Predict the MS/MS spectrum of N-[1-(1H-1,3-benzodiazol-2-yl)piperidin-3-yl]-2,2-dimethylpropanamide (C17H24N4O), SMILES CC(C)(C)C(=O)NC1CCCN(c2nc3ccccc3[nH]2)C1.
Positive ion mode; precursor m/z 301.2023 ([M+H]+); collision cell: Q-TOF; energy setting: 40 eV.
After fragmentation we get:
84.0810 3 C5H10N+
134.0716 7 C7H8N3+
146.0718 25 C8H8N3+
153.1149 3
168.1388 23 C10H18NO+
172.0874 57 C10H10N3+
200.1187 100 C12H14N3+
217.1452 10 C12H17N4+
218.1290 11
301.2031 12 C17H25N4O+
CCS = 173.8
